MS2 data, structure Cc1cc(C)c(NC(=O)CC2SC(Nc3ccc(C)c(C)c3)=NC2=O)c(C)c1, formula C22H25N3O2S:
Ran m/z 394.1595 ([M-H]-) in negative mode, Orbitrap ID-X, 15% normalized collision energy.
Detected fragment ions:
57.9750 4 CNS-
145.0759 100 C9H9N2-
179.0634 92 C9H11N2S-
248.0732 47
394.1570 19 C22H24N3O2S-
